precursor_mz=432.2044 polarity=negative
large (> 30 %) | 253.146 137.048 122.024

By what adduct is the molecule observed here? [M-H]-. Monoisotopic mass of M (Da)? 433.2114. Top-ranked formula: C24H27N5O3. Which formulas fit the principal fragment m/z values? 253.146 C15H17N4-. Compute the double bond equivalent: 14. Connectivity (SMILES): COc1ccc(NC(=O)Nc2cccc(-c3ccc(N4CCCCC4)nn3)c2)c(OC)c1. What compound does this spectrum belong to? 3-(2,4-DIMETHOXYPHENYL)-1-{3-[6-(PIPERIDIN-1-YL)PYRIDAZIN-3-YL]PHENYL}UREA. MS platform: Orbitrap ID-X. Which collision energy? NCE 60%.
